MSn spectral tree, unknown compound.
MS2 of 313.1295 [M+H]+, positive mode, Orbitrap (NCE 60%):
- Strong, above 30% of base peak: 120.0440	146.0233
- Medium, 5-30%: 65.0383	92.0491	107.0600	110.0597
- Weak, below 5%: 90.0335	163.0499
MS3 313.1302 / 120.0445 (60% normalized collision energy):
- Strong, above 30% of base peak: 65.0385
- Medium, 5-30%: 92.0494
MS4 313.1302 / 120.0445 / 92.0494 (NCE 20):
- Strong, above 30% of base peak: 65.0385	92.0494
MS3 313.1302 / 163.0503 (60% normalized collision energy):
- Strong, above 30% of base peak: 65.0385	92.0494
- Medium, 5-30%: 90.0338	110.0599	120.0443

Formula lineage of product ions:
C16H17N4O3+, minus C9H11N3O2 gives C7H6NO+, minus CO gives C6H6N+
C16H17N4O3+, minus C8H10N2O gives C8H7N2O2+
Formula	C16H16N4O3
Smiles	CC(=O)Nc1ccc(NC(=O)c2ccc(NC(N)=O)cc2)cc1
